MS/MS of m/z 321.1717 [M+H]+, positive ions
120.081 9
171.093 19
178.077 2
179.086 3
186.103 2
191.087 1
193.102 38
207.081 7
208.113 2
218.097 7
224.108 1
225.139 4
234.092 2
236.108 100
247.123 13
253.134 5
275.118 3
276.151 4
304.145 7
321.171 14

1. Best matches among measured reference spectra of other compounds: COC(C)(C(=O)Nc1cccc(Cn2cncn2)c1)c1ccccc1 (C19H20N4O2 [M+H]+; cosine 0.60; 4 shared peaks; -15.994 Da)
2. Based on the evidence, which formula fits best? C19H20N4O
3. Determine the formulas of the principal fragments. 304.145 C19H18N3O+; 236.108 C16H14NO+; 218.097 C16H12N+; 207.081 C15H11O+; 120.081 C8H10N+
4. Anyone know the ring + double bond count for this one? 12
5. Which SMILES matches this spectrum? NCc1cccc(CNC(=O)C(c2ccccc2)n2cccn2)c1
6. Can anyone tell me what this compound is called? N-{[3-(aminomethyl)phenyl]methyl}-2-phenyl-2-(1H-pyrazol-1-yl)acetamide
7. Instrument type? Bruker timsTOF Pro 2
8. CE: 20 eV
9. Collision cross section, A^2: 172.7
